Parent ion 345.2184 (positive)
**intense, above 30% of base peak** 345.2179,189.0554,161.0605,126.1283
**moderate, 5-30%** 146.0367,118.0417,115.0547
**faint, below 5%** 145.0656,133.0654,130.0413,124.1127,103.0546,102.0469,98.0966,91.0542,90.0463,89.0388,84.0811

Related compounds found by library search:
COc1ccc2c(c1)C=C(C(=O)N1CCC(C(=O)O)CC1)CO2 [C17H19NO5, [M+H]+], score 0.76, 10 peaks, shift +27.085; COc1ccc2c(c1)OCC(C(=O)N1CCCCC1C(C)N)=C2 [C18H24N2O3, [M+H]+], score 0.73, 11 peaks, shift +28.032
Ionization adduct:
[M+H]+
Monoisotopic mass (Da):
344.2100
Molecular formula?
C20H28N2O3
Interpret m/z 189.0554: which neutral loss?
C9H20N2
Do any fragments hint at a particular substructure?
84.0811 = tetrahydropyridinium (piperidine type)
Best-matching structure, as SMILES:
CCCN1CCC(N(C)C(=O)C2=Cc3cccc(OC)c3OC2)CC1
Name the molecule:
8-methoxy-N-methyl-N-(1-propylpiperidin-4-yl)-2H-chromene-3-carboxamide
Instrument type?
Bruker timsTOF Pro 2
CE:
stepped 20/40/60 eV
Collision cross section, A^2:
191.8
